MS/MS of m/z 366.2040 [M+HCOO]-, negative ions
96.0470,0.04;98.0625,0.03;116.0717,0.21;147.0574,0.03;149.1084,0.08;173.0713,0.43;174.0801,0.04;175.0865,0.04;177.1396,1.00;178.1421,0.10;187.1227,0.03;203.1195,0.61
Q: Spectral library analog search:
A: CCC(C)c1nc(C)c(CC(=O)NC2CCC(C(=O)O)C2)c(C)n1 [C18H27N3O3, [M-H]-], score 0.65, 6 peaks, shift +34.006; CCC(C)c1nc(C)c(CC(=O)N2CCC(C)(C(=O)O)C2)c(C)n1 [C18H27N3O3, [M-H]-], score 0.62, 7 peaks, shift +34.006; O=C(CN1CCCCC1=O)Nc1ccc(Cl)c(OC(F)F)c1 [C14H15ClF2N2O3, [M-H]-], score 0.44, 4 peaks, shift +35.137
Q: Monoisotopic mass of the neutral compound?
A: 321.2052
Q: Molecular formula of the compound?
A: C17H27N3O3
Q: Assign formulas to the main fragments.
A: 203.1195 C12H15N2O-, 177.1396 C11H17N2-, 173.0713 C10H9N2O-, 149.1084 C9H13N2-, 116.0717 C5H10NO2-
Q: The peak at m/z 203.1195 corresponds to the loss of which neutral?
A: C6H13NO4
Q: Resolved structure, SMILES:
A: C1(O)CC(CO)N(C(=O)Cc2c(C)nc(C(C)CC)nc2C)C1
Q: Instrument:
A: Bruker timsTOF Pro 2
Q: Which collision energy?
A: 60 eV
Q: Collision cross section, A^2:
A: 197.7
